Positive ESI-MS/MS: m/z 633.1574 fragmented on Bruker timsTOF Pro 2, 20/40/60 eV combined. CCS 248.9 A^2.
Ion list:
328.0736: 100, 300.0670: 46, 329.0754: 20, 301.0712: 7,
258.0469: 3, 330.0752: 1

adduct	[2M+Na]+
neutral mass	305.0837
formula	C12H9F2N7O
precursor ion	C24H18F4N14NaO2+
smiles	n1nnc(CNC(=O)c2ccn(-c3c(F)cccc3F)n2)[nH]1
